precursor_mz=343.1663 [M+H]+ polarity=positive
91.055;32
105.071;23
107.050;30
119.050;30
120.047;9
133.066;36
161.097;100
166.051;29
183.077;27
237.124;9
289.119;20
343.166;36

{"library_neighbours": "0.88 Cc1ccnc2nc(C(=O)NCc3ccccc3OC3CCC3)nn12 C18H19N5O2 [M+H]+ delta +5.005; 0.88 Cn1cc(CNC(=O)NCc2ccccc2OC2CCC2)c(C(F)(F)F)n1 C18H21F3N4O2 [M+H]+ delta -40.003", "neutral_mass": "342.1580", "candidate_formulas": "C12H22N8O2S (+1.1 ppm), C17H27O5P (-1.7 ppm), C19H22N2O4 (+3.1 ppm); 55 CHNOPSFCl formulas within 10 ppm", "formula": "C19H22N2O4", "groups": "amide; benzene ring", "smiles": "O=C(NCc1ccccc1OC1CCC1)c1ncoc1C1CCCO1", "instrument": "Bruker timsTOF Pro 2", "collision_energy": "20/40/60 eV combined", "ccs": "182.1"}
